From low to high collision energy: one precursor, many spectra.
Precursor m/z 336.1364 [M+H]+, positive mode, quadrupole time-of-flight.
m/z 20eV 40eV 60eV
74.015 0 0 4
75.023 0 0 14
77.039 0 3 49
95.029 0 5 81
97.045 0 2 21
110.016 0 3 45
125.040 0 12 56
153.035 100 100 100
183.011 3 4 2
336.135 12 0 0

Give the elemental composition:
C16H18FN3O4
Annotation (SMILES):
COc1ccc(C(=O)NCc2nnc(C3CCCOC3)o2)cc1F
